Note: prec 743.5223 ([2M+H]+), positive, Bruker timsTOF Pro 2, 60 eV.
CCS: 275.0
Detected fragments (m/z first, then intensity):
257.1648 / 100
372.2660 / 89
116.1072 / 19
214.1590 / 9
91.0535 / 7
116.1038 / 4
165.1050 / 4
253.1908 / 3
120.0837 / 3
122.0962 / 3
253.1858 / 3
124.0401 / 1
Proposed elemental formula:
C22H33N3O2
Precursor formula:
C44H67N6O4+
Peak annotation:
165.1050 C9H13N2O+, 116.1072 C6H14NO+
Assigned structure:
CN(C(=O)NC1CCC2CN(Cc3ccccc3)CC2C1)C1CCOCC1
